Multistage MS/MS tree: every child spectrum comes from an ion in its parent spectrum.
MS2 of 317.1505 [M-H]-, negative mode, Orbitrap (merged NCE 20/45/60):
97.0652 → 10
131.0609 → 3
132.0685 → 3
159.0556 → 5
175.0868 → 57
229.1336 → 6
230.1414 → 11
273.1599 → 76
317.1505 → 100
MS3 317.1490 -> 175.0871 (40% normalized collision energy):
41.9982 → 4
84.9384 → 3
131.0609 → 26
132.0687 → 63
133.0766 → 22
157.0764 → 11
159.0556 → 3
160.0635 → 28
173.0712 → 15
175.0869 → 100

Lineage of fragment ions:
C17H21N2O4- -(C7H10O3)-> C10H11N2O-
{"formula": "C17H22N2O4", "class": "Organoheterocyclic compounds > Indoles and derivatives", "smiles": "CC(=O)N1CCc2cc(NC(=O)CC(C)(C)CC(=O)O)ccc21", "name": "5-[(1-acetyl-2,3-dihydro-1H-indol-5-yl)amino]-3,3-dimethyl-5-oxopentanoic acid"}
